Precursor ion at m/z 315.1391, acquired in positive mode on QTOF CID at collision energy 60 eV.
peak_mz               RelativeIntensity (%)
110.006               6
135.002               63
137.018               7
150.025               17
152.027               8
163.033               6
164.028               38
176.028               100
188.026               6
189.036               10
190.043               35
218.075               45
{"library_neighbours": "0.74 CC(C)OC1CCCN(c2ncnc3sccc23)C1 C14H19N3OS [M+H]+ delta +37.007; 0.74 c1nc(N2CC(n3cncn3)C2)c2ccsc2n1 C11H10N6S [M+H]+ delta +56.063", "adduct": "[M+H]+", "neutral_mass": "314.1314", "formula": "C15H18N6S", "fragments": "218.075 C11H12N3S+; 190.043 C9H8N3S+; 189.036 C9H7N3S+; 176.028 C8H6N3S+; 164.028 C7H6N3S+; 152.027 C6H6N3S+; 137.018 C6H5N2S+; 135.002 C6H3N2S+", "groups": "pyrrolidine, thiophene, pyrimidine", "smiles": "Cc1nc(C)n(CC2CCCN2c2ncnc3sccc23)n1"}
